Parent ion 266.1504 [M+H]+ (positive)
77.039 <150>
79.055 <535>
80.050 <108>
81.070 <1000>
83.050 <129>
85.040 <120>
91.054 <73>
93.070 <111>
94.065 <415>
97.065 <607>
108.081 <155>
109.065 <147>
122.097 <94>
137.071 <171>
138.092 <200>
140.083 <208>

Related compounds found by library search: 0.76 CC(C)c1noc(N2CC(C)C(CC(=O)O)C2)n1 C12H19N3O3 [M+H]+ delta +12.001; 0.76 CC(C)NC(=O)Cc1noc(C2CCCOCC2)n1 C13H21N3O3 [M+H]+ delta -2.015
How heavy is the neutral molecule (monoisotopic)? 265.1426
Proposed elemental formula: C13H19N3O3
Composition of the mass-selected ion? C13H20N3O3+
Exercise: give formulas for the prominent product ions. 140.083 C6H10N3O+, 137.071 C7H9N2O+, 97.065 C6H9O+, 81.070 C6H9+, 79.055 C6H7+
Give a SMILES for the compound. O=C(Cc1noc(C2CCCOCC2)n1)NC1CC1
Which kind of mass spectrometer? Bruker timsTOF Pro 2
Which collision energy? 40 eV
CCS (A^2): 161.5
